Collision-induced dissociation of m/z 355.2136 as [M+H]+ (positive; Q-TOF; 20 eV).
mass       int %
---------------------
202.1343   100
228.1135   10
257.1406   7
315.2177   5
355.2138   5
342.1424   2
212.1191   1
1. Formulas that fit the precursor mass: C13H26N10S (+0.2 ppm), C20H26N4O2 (+2.1 ppm), C16H31FO7 (+2.7 ppm), C17H32F2O3S (+6.5 ppm); 39 CHNOPSFCl formulas within 10 ppm
2. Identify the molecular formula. C20H26N4O2
3. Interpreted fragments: 257.1406 C14H17N4O+, 228.1135 C13H14N3O+, 202.1343 C12H16N3+
4. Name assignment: rac-N-{[(2R,3R)-2-ethenyloxolan-3-yl]methyl}-4-(1H-indol-4-yl)piperazine-1-carboxamide
5. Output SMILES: C=CC1OCCC1CNC(=O)N1CCN(c2cccc3[nH]ccc23)CC1
